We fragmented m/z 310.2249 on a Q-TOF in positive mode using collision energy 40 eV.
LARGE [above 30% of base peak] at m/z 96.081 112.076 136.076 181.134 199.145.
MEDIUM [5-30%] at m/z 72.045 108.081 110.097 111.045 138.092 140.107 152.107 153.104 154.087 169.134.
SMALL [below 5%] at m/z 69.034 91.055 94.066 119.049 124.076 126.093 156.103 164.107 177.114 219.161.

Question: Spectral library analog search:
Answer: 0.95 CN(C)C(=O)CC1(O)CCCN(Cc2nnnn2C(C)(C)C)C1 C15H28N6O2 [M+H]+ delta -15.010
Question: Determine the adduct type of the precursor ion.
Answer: [M+H]+
Question: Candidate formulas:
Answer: C12H28FN5O3 (0.0 ppm), C13H32N3O3P (-1.6 ppm), C15H27N5O2 (+3.7 ppm), C12H31N5O2S (-7.2 ppm), C20H27N3 (-9.3 ppm); 9 CHNOPSFCl formulas within 10 ppm
Question: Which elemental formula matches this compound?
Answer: C15H27N5O2
Question: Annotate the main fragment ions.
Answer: 199.145 C10H19N2O2+, 181.134 C10H17N2O+, 169.134 C9H17N2O+, 152.107 C9H14NO+, 136.076 C8H10NO+, 112.076 C6H10NO+, 108.081 C7H10N+, 96.081 C6H10N+
Question: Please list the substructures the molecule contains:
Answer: amide; alcohol; tertiary amine; piperidine
Question: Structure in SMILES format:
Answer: CC(C)n1ncnc1CN1CCCC(O)(CC(=O)N(C)C)C1
